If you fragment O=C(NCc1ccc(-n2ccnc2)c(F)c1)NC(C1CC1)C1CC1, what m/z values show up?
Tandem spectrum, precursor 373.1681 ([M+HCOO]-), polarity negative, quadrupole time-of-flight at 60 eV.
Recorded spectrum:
90.036   4
91.030   14
115.030   4
141.046   100
161.052   85
CCS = 194.8
